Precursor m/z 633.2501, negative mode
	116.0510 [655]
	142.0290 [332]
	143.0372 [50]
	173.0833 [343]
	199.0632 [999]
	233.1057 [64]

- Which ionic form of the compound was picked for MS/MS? [2M-H]-
- Provide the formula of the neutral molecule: C18H15N5O
- Unsaturation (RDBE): 14
- Substructure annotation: amide, nitrile, benzene ring
- Deduced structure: Cc1nc(-c2cccc(NC(=O)Cc3ccc(C#N)cc3)c2)n[nH]1
- Instrument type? Bruker timsTOF Pro 2
- Which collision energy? 60 eV
- CCS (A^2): 250.3
